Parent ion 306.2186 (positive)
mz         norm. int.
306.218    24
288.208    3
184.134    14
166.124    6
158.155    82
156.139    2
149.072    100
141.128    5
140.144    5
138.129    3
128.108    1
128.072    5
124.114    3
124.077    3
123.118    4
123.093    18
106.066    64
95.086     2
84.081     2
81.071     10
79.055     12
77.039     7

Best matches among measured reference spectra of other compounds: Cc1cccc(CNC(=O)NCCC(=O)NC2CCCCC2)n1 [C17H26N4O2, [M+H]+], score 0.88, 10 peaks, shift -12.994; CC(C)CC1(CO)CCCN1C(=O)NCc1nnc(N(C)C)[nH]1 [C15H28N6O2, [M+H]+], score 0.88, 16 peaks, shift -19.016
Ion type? [M+H]+
What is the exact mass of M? 305.2103
Candidate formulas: C14H28FN3O3 (-0.5 ppm), C10H27N9S (+1.0 ppm), C15H32NO3P (-2.2 ppm), C17H27N3O2 (+3.3 ppm), C12H28ClN7 (+6.1 ppm); 10 CHNOPSFCl formulas within 10 ppm
Anyone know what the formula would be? C17H27N3O2
Structural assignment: c1ccc(CNC(=O)N2CCCC2(CO)CC(C)C)nc1C
Which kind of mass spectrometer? Bruker timsTOF Pro 2
Which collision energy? stepped 20/40/60 eV
CCS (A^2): 174.3
